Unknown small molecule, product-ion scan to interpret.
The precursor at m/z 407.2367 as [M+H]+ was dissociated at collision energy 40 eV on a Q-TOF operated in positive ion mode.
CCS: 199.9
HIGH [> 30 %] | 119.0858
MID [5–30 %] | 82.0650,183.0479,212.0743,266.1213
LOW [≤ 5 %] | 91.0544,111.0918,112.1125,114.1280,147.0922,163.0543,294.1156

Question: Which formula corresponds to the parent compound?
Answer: C22H34N2O3S
Question: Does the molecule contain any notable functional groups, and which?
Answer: amide; sulfonamide; benzene ring; piperidine
Question: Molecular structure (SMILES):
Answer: Cc1cc(C)c(S(=O)(=O)N2CCC(C(=O)NC3CCCCCC3)CC2)c(C)c1
